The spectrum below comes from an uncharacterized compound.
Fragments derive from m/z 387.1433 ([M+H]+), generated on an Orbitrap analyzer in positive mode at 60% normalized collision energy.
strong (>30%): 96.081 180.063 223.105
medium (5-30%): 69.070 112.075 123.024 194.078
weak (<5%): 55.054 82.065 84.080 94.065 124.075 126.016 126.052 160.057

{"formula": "C17H18F4N4O2", "smiles": "O=C(NCC(F)(F)F)C1CCN(Cc2noc(-c3ccc(F)cc3)n2)CC1"}
